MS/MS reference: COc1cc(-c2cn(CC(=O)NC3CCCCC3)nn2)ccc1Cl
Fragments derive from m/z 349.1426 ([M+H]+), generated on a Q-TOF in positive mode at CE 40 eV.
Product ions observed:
strong (>30%): 222.0434 [C10H9ClN3O+] 81.0698 [C6H9+] 112.1123 [C7H14N+] 98.0965 [C6H12N+] 210.0437 [C9H9ClN3O+] 140.1075 [C8H14NO+] 83.0856 [C6H11+]
Collision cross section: 195.3
